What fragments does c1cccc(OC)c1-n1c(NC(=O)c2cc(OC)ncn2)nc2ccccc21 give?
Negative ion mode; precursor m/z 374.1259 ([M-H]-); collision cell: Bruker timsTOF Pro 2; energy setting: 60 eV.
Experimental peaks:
strong (>30%): 94.018 142.041 206.073 221.059 222.067
medium (5-30%): 67.007 120.021 158.036 177.042 181.052 194.071 195.056 197.045 205.063 223.050 250.062 283.062
weak (<5%): 238.072 249.051 252.055
